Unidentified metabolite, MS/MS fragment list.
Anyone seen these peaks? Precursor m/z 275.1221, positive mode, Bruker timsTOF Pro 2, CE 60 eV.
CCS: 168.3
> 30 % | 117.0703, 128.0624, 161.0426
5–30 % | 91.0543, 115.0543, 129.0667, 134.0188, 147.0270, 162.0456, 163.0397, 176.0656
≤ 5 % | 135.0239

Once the [M+H]+ adduct is accounted for, M = 275.1221 - 1.0073 = 274.1148 Da.
Formula: C15H18N2OS, +3.1 ppm, RDBE 8 (one of 26 candidates at 10 ppm).
Diagnostic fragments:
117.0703 C9H9+, loss of C6H10N2OS
91.0543 C7H7+, loss of C8H12N2OS; benzyl/tropylium
These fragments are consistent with N-methyl-2-{4-[4-(propan-2-yl)phenyl]-1,3-thiazol-2-yl}acetamide, C15H18N2OS (CNC(=O)Cc1nc(-c2ccc(C(C)C)cc2)cs1).
